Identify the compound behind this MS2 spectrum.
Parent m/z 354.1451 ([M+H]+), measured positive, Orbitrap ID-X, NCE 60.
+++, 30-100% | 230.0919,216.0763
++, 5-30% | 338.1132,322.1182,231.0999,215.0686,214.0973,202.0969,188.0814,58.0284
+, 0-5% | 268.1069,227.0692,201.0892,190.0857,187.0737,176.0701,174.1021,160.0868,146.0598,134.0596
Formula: C19H19N3O4
Smiles: COc1cccc(Oc2c(C)nc(N)nc2-c2ccc(OC)cc2O)c1
